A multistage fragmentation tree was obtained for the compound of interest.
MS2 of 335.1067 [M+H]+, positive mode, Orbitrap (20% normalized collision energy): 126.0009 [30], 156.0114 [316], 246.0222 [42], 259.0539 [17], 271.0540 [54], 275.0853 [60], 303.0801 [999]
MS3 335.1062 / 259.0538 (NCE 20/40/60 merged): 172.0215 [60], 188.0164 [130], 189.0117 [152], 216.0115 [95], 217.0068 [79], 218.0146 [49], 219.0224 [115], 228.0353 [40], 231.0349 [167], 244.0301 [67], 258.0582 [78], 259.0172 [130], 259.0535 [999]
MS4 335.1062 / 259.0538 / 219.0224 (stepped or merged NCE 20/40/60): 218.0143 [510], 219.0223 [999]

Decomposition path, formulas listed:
C16H19N2O4S+, minus C3H8O2 gives C13H11N2O2S+, minus C3H4 gives C10H7N2O2S+
formula: C16H18N2O4S
smiles: COCc1ncsc1C(=O)N1CC(C)Oc2ccc(OC)cc21
